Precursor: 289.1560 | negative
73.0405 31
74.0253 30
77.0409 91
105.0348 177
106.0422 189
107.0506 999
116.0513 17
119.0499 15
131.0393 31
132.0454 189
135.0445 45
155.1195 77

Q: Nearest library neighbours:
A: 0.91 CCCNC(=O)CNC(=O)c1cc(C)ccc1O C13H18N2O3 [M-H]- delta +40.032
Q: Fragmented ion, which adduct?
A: [M-H]-
Q: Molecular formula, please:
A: C16H22N2O3
Q: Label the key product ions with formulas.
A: 132.0454 C8H6NO-, 107.0506 C7H7O-, 106.0422 C7H6O-, 105.0348 C7H5O-, 77.0409 C6H5-
Q: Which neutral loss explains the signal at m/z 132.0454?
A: C8H15NO2
Q: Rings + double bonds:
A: 7
Q: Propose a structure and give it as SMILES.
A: Cc1ccc(O)c(C(=O)NCC(=O)NC2CCCCC2)c1
Q: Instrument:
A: Bruker timsTOF Pro 2
Q: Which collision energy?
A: 60 eV
Q: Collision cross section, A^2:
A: 172.6
